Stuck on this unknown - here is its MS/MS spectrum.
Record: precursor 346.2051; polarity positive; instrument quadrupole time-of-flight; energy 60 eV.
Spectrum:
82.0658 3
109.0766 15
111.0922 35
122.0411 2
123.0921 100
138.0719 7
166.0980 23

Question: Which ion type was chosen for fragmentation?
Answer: [M+H]+
Question: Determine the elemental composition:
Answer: C18H24FN5O
Question: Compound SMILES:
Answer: Cc1nn(C)c(C)c1CNC(=O)N1CCN(c2ccccc2F)CC1
